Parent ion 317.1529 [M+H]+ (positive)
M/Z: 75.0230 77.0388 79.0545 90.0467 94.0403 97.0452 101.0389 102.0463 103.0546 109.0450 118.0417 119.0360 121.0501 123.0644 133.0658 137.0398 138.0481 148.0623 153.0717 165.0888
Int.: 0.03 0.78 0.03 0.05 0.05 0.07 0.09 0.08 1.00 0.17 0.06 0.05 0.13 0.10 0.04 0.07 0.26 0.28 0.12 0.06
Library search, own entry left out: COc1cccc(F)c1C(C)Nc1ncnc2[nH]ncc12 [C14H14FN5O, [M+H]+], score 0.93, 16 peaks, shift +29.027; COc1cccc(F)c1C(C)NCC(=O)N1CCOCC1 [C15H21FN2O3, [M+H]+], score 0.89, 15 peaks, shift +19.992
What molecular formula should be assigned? C15H17FN6O
Annotate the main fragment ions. 153.0717 C9H10FO+; 148.0623 C6H6N5+; 137.0398 C8H6FO+; 109.0450 C7H6F+; 103.0546 C8H7+; 101.0389 C8H5+; 97.0452 C6H6F+; 77.0388 C6H5+
Functional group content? methoxy, benzene ring, pyrazole, pyrimidine, aryl fluoride
What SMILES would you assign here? COc1cccc(F)c1C(C)Nc1nc(N)c2cnn(C)c2n1
Instrument: Bruker timsTOF Pro 2
CE: 60 eV
Collision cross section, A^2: 171.2
